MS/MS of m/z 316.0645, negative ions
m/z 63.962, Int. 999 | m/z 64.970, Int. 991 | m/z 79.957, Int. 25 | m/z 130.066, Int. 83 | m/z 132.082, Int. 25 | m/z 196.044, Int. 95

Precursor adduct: [M-H]-. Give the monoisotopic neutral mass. 317.0722. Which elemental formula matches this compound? C16H15NO4S. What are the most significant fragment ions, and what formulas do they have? 196.044 C9H10NO2S-, 130.066 C9H8N-, 64.970 HO2S-, 63.962 O2S-. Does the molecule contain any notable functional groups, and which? carboxylic acid; sulfonamide; benzene ring. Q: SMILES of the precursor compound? O=S(=O)(c1cccc(C(=O)O)c1)N1CCc2ccccc2C1. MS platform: Orbitrap ID-X. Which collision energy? 60% (normalized).
